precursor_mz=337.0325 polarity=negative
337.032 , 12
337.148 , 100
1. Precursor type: [M+Cl]-
2. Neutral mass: 302.0638
3. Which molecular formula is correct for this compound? C14H11FN4OS
4. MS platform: Orbitrap ID-X
5. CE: NCE 15%
